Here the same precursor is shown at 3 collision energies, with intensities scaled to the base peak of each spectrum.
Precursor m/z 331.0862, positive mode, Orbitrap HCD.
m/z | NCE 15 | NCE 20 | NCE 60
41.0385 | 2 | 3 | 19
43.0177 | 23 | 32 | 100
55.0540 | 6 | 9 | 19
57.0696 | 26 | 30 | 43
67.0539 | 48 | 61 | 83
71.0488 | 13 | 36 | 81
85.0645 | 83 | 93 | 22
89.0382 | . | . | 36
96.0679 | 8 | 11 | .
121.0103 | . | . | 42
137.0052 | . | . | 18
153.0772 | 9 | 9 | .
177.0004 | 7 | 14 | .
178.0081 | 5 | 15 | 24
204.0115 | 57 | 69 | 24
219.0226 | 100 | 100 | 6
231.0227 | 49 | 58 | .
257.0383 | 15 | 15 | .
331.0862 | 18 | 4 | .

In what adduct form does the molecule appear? [M+H]+
Peak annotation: 177.0004 C9H5O2S+, 85.0645 C5H9O+, 71.0488 C4H7O+, 67.0539 C5H7+, 57.0696 C4H9+, 55.0540 C4H7+, 43.0177 C2H3O+, 41.0385 C3H5+
Best-fit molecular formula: C15H14N4O3S
Please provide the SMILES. O=c1cc(Sc2nnnn2CC2CCCO2)c2ccccc2o1
